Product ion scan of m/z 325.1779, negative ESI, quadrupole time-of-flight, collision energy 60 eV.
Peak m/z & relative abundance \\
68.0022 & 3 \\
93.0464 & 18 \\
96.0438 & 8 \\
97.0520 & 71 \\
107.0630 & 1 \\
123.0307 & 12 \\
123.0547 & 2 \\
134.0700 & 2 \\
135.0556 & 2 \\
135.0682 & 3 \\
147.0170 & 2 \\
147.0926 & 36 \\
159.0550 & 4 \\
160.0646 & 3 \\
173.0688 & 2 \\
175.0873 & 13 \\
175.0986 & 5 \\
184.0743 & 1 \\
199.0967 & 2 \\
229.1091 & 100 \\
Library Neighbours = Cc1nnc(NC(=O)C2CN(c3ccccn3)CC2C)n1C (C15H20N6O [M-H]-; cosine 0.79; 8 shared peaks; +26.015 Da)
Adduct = [M-H]-
Neutral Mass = 326.1855
Candidate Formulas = C9H26N8O3S (+1.0 ppm), C17H22N6O (-1.0 ppm), C16H32ClFOS (+1.6 ppm), C16H26N2O5 (+3.1 ppm), C11H27ClN6O3 (+5.7 ppm); 31 CHNOPSFCl formulas within 10 ppm
Formula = C17H22N6O
Fragments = 229.1091 C12H13N4O-; 147.0926 C9H11N2-; 97.0520 C3H5N4-
Rdbe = 10
Smiles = Cc1nnc(NC(=O)C2CN(c3ccccn3)CC2C)n1C1CC1
